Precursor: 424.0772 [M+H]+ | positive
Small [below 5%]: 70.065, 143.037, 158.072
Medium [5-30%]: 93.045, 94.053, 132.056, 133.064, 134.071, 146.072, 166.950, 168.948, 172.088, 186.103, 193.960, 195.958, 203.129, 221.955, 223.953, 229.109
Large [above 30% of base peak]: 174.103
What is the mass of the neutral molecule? 423.0695. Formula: C20H18BrN5O. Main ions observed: 221.955 C9H5BrNO+, 203.129 C11H15N4+, 193.960 C8H5BrN+, 174.103 C10H12N3+, 146.072 C8H8N3+. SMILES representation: O=C(c1cc2cc(Br)ccc2[nH]1)N1CCCC(c2nnc3ccccn23)C1. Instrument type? Bruker timsTOF Pro 2. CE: 60 eV. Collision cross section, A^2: 196.7.
